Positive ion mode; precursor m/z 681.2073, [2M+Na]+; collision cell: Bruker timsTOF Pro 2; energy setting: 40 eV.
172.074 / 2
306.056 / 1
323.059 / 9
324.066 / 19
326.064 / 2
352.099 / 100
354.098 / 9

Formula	C18H19NO3S
Fragments	352.099 C18H19NNaO3S+; 324.066 C16H15NNaO3S+
Groups	amide; alcohol; benzene ring
Smiles	CCS(=O)c1ccccc1C(=O)NC1c2ccccc2CC1O
